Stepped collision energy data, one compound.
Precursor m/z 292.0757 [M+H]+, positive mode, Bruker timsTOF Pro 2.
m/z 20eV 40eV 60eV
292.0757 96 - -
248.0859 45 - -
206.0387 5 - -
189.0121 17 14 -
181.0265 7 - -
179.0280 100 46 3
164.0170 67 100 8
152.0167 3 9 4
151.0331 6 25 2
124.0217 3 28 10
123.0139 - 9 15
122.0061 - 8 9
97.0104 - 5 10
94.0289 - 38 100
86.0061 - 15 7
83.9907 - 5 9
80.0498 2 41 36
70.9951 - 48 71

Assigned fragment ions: 248.0859 C12H14N3OS+, 164.0170 C8H6NOS+, 124.0217 C6H6NS+, 123.0139 C6H5NS+, 86.0061 C3H4NS+
Which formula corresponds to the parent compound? C13H13N3O3S
Output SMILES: CCCc1nn(Cc2csc(-c3ccoc3)n2)c(=O)o1
